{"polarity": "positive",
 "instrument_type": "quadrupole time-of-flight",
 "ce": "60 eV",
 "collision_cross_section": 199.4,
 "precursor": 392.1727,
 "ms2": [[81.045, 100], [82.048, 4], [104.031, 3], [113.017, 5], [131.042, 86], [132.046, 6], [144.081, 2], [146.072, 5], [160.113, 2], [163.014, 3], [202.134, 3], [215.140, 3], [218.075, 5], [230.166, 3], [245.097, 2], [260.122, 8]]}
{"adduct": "[M+H]+", "formula": "C19H23F2N5S", "smiles": "c1cnc(CSc2nnc(-c3ccc(C(C)(C)C)cc3)n2CC)n1C(F)F"}
